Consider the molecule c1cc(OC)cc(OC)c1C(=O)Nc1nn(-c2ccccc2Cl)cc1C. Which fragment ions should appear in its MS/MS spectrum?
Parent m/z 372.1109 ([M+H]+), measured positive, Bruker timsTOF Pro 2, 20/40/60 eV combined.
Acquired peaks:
Weak (up to 5%): m/z 77.0390 [C6H5+] / 354.1005 [C19H17ClN3O2+] / 135.0443 [C8H7O2+] / 107.0132 / 107.0495 [C7H7O+] / 109.0653 [C7H9O+] / 124.0516 / 92.0259
Medium (5 to 30%): m/z 122.0368 / 234.0432 [C11H9ClN3O+] / 139.0759 [C8H11O2+] / 150.0316
Strong (over 30%): m/z 165.0553 [C9H9O3+] / 372.1119 [C19H19ClN3O3+]
